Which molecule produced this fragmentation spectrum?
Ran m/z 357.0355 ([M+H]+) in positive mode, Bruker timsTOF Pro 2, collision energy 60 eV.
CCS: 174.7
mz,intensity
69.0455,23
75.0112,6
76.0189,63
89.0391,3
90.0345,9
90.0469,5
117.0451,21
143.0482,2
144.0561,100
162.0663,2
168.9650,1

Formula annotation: C16H13BrN4O
Deduced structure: Cc1ccc(NC(=O)c2cc(-n3cccn3)ccn2)c(Br)c1
